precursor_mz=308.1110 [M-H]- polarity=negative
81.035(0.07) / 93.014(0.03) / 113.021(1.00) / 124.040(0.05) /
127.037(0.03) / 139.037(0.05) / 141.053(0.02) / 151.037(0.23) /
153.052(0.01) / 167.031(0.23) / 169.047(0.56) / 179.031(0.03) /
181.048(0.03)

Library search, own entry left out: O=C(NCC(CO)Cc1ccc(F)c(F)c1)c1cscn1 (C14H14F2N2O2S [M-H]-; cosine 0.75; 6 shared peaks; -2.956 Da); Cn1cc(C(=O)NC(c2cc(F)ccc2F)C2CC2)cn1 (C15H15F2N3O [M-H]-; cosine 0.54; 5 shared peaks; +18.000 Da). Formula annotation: C16H17F2NO3. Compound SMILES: Cc1ccoc1C(=O)NCC(CO)Cc1ccc(F)c(F)c1. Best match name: N-{2-[(3,4-difluorophenyl)methyl]-3-hydroxypropyl}-3-methylfuran-2-carboxamide. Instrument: Bruker timsTOF Pro 2. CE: 40 eV. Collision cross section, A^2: 171.9.
